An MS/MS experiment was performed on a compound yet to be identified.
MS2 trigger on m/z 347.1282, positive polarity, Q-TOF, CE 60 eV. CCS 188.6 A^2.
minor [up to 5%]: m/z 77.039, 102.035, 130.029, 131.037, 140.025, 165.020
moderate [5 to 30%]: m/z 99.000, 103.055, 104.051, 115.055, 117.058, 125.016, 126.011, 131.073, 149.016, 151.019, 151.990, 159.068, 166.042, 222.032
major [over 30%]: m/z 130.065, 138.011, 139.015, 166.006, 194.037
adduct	[M+H]+
formula	C17H19ClN4O2
smiles	CCc1nn(C)cc1NC(=O)c1cc(N2CCCC2=O)ccc1Cl
name	2-chloro-N-(3-ethyl-1-methyl-1H-pyrazol-4-yl)-5-(2-oxopyrrolidin-1-yl)benzamide
